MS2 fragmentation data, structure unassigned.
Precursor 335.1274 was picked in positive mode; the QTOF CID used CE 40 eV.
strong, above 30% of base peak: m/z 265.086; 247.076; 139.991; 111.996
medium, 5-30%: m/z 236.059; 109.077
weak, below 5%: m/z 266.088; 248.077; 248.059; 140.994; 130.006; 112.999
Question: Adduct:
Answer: [M+H]+
Question: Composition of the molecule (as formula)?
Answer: C16H19ClN4O2
Question: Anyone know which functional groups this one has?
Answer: amide, pyridine, piperidine, aryl chloride
Question: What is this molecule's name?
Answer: 5-chloro-2-{3-[5-(propan-2-yl)-1,2,4-oxadiazol-3-yl]piperidine-1-carbonyl}pyridine
Question: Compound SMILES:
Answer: CC(C)c1nc(C2CCCN(C(=O)c3ccc(Cl)cn3)C2)no1
